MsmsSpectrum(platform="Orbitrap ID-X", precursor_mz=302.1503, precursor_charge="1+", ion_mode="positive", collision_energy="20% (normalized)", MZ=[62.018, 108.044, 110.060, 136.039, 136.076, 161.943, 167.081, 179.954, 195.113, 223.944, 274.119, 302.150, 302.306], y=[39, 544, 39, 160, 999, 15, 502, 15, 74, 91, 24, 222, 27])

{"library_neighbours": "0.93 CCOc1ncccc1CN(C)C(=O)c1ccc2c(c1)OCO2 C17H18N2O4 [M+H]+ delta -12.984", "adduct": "[M+H]+", "neutral_mass": "301.1426", "formula": "C16H19N3O3", "fragments": "167.081 C8H11N2O2+, 136.076 C8H10NO+, 108.044 C6H6NO+", "groups": "amide; methoxy; pyridine", "smiles": "CCOc1ncccc1CN(C)C(=O)c1ccc(OC)nc1", "name": "N-[(2-ETHOXYPYRIDIN-3-YL)METHYL]-6-METHOXY-N-METHYLPYRIDINE-3-CARBOXAMIDE"}
